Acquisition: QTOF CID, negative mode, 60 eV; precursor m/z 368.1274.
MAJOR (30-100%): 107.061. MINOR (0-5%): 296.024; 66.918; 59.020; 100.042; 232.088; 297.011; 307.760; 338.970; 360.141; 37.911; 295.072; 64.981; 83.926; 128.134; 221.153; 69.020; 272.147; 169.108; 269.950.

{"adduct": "[M-H]-", "formula": "C19H20ClN5O", "fragments": "107.061 C6H7N2-", "groups": "amide, benzene ring, pyrazole, aryl chloride", "smiles": "CC(C)c1c(NC(=O)c2c[nH]nc2C2CC2)cnn1-c1ccc(Cl)cc1"}
